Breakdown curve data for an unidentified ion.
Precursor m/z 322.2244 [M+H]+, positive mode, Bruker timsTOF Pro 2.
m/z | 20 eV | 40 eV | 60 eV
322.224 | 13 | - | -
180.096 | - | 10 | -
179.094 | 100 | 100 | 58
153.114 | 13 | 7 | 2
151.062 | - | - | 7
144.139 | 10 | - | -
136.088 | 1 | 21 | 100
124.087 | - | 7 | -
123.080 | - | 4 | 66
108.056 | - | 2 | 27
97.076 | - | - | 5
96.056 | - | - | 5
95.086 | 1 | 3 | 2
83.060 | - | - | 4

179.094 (C8H11N4O+) is most intense at low collision energy but is overtaken by 136.088 (C7H10N3+) at high collision energy.
Q: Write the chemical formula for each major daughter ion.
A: 179.094 C8H11N4O+; 153.114 C7H13N4+; 136.088 C7H10N3+; 123.080 C8H11O+; 108.056 C5H6N3+
Q: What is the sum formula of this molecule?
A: C16H27N5O2
Q: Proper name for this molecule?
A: 3-{[1-(2-methoxyethyl)cyclobutyl]methyl}-1-(2-{5H,6H,7H-pyrrolo[2,1-c][1,2,4]triazol-3-yl}ethyl)urea
Q: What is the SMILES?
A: COCCC1(CNC(=O)NCCc2nnc3n2CCC3)CCC1
